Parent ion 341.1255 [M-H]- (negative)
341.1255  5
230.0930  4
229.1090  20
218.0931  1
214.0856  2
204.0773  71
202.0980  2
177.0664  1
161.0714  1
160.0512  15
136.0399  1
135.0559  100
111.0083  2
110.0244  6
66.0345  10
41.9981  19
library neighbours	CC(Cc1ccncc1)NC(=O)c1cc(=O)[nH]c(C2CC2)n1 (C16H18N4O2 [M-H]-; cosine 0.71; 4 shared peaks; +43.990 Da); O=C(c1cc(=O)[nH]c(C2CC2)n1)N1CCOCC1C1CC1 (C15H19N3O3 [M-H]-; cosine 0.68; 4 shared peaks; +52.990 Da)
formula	C17H18N4O4
fragments	229.1090 C12H13N4O-, 204.0773 C10H10N3O2-, 135.0559 C7H7N2O-
smiles	O=C(c1ccoc1)N1CCN(C(=O)c2cc(=O)[nH]c(C3CC3)n2)CC1
instrument	Orbitrap ID-X
collision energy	NCE 45%
